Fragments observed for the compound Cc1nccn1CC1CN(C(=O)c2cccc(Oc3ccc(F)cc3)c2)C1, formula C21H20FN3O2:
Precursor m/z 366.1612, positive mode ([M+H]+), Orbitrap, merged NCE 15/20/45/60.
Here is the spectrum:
Peak m/z = 82.0648,83.0600,123.0913,133.0445,159.0601,205.0658,215.0506,366.1606
relative abundance = 3,6,11,3,52,8,26,100
assignment = C5H8N+,C4H7N2+,C7H11N2+,-,C11H8F+,-,C13H8FO2+,C21H21FN3O2+
